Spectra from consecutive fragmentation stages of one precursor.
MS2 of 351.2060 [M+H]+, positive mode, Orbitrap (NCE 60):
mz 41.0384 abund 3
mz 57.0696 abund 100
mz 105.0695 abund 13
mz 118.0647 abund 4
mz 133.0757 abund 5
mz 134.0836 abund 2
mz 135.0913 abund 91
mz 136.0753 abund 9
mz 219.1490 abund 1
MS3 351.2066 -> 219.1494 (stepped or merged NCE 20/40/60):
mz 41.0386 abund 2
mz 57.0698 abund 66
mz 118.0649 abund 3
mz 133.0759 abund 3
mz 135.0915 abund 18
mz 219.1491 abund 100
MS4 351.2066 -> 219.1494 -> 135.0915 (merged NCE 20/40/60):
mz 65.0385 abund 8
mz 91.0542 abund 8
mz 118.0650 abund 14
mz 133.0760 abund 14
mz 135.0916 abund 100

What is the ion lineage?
C22H27N2O2+ -(C9H8O)-> C13H19N2O+ -(C5H8O)-> C8H11N2+
Which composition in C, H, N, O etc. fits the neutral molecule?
C22H26N2O2
SMILES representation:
c1c(C)cccc1CC(=O)Nc1ccc2c(c1)N(C(=O)C(C)(C)C)CC2
